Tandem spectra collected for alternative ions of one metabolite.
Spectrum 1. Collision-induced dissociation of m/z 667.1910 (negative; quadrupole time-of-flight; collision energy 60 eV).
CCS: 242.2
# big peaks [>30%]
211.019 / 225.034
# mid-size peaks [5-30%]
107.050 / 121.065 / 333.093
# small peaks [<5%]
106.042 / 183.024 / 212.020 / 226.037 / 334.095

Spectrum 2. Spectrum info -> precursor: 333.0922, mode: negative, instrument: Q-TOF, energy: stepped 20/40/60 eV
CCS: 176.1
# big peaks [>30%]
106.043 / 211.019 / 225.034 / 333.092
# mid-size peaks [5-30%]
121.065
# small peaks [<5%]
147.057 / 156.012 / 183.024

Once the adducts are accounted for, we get 334.0991 from 667.1910 as [2M-H]-, 334.0995 from 333.0922 as [M-H]-.
- Best-fit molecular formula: C16H18N2O4S
- Which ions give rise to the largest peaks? from the [M-H]- precursor, 225.034 C9H9N2O3S-, 211.019 C8H7N2O3S-, 121.065 C8H9O-, 106.043 C7H6O-
- Give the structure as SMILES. NS(=O)(=O)c1cccc(CNC(=O)Cc2cccc(OC)c2)c1
